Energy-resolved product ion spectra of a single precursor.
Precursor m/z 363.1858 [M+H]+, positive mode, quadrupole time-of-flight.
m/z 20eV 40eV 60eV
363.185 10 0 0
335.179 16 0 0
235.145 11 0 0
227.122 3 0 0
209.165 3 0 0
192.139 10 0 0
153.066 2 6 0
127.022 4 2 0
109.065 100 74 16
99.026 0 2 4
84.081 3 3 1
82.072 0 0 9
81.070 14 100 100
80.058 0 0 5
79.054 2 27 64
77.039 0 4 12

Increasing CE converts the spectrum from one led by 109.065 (C7H9O+) to one led by 81.070 (C6H9+).
Identify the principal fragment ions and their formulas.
235.145 C13H19N2O2+; 192.139 C12H18NO+; 109.065 C7H9O+; 81.070 C6H9+; 79.054 C6H7+; 77.039 C6H5+
Candidate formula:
C18H26N4O2S
Structure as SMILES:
CC(C)c1nnsc1C(=O)NC1CCN(C(=O)C23CCCC2C3)CC1
